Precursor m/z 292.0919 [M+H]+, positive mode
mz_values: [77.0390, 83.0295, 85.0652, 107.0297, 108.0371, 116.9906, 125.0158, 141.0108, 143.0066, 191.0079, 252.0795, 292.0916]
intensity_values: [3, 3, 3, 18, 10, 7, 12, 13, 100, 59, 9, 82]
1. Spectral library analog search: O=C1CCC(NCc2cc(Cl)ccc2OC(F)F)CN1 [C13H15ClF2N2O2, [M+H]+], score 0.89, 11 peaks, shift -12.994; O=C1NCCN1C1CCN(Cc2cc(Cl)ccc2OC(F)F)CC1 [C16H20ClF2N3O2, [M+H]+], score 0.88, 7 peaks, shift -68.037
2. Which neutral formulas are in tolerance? C10H17ClF3NO3 (-1.0 ppm), C13H16ClF2NO2 (+3.0 ppm), C14H9N7O (-7.7 ppm), C11H18FN3OS2 (-10.0 ppm); 41 CHNOPSFCl formulas within 10 ppm
3. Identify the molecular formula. C13H16ClF2NO2
4. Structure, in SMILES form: C1CCC(CNCc2cc(Cl)ccc2OC(F)F)O1
5. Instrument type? Bruker timsTOF Pro 2
6. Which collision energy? 20/40/60 eV combined
7. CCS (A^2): 163.0
